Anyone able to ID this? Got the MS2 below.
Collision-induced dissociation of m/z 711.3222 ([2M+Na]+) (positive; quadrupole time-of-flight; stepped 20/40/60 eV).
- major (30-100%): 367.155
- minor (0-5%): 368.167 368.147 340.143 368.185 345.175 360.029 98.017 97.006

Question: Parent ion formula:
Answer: C36H42F2N8NaO4+
Question: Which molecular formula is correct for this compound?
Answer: C18H21FN4O2
Question: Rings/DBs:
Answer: 10
Question: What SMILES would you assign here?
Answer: COC(=O)c1ccc(N2CCN(C(C)c3cccc(F)c3)CC2)nn1
Question: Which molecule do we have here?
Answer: methyl 6-{4-[1-(3-fluorophenyl)ethyl]piperazin-1-yl}pyridazine-3-carboxylate
